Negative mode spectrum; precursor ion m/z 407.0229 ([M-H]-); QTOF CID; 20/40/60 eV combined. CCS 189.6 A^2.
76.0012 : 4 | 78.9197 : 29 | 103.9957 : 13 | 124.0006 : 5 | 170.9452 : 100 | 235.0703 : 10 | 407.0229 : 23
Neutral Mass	408.0296
Formula	C15H16BrF3N2O3
Fragments	235.0703 C9H10F3N2O2-, 170.9452 C6H4BrO-, 124.0006 C3HF3NO-, 103.9957 C3F2NO-, 78.9197 Br-
Diagnostic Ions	78.9197 = bromide
Groups	amide; benzene ring; piperidine; trifluoromethyl; aryl bromide
Smiles	O=C(NCC(F)(F)F)C(=O)N1CCC(Oc2cccc(Br)c2)CC1
